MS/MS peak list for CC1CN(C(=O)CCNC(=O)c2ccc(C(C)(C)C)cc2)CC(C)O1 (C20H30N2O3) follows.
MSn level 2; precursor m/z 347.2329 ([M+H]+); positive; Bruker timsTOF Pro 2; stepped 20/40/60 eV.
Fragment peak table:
161.097 999 C11H13O+
232.134 608 C14H18NO2+
347.234 183 C20H31N2O3+
116.108 136 C6H14NO+
146.073 104 C10H10O+
170.118 77 C9H16NO2+
118.079 76 C9H10+
105.071 61
91.055 47
133.102 38 C10H13+
98.097 23 C6H12N+
117.071 20 C9H9+
Ion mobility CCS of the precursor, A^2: 199.0
